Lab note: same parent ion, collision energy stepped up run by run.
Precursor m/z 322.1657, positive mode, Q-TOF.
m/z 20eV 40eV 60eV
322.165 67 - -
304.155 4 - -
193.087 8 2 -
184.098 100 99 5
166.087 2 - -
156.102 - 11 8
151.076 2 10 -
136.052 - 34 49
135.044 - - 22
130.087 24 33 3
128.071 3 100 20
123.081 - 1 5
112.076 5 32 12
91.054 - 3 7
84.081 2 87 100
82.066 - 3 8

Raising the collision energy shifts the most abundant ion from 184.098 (C9H14NO3+) to 84.081 (C5H10N+).
Q: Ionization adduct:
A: [M+H]+
Q: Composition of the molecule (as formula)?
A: C17H23NO5
Q: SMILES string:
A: COc1cc(C)ccc1OCCC(=O)N1CCCC(C(=O)O)C1
